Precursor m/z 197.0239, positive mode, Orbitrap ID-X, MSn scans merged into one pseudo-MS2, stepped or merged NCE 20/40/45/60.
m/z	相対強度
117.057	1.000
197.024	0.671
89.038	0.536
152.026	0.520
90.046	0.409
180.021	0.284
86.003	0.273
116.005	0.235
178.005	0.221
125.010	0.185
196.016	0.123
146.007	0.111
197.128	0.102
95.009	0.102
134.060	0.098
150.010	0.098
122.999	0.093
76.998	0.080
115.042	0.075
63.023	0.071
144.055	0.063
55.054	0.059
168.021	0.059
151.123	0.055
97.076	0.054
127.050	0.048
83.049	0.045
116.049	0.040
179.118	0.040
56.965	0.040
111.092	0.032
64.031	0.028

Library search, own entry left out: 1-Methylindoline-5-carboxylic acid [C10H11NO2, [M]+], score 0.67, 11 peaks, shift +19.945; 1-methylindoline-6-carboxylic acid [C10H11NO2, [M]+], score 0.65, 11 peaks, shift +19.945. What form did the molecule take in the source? [M]+. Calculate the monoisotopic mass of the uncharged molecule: 197.0244. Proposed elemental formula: C9H8ClNO2. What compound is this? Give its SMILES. O=C(O)c1cc2c(cc1Cl)NCC2.
